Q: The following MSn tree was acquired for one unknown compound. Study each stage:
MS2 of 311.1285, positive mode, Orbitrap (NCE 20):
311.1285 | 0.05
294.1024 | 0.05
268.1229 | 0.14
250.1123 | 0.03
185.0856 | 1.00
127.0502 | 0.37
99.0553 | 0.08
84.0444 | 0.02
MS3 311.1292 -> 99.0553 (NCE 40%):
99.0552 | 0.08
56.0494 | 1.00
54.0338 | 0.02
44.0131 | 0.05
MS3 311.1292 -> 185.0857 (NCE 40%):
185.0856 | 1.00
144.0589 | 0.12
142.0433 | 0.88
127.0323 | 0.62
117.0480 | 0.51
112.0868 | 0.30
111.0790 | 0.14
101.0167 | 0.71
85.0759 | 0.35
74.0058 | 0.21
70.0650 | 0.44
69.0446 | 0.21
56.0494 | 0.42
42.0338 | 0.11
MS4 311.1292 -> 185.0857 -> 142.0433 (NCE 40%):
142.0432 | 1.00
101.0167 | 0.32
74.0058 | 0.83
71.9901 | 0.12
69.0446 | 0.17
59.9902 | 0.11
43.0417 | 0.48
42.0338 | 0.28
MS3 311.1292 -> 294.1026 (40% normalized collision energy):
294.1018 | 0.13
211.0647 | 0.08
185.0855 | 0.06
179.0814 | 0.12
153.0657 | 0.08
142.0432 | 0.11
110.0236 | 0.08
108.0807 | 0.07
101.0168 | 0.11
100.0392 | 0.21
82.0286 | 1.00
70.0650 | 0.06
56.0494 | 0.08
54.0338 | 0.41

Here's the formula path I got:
C12H19N6O2S+ -(C8H12N4OS)-> C4H7N2O+
C12H19N6O2S+ -(C5H6N2O2)-> C7H13N4S+ -(C2H5N)-> C5H8N3S+
C12H19N6O2S+ -(H3N)-> C12H16N5O2S+
1. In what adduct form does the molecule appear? [M+H]+
2. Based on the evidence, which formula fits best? C12H18N6O2S
3. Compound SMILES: Cc1nsc(N2CCN(C(=O)C3(NC(N)=O)CC3)CC2)n1
